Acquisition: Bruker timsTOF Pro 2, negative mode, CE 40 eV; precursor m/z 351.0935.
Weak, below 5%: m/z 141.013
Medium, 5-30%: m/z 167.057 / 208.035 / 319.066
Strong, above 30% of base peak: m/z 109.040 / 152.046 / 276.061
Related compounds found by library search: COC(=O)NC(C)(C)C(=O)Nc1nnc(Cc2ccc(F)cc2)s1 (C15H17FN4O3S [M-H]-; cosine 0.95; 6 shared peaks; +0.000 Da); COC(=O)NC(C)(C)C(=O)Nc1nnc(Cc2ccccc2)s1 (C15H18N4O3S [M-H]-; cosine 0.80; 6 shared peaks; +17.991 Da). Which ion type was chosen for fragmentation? [M-H]-. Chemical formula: C15H17FN4O3S. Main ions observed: 319.066 C14H12FN4O2S-; 276.061 C13H11FN3OS-; 208.035 C9H7FN3S-; 109.040 C5H5N2O-. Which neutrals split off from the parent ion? CH4O (methanol) to 319.066. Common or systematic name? methyl N-[1-({5-[(3-fluorophenyl)methyl]-1,3,4-thiadiazol-2-yl}carbamoyl)-1-methylethyl]carbamate. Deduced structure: COC(=O)NC(C)(C)C(=O)Nc1nnc(Cc2cccc(F)c2)s1.
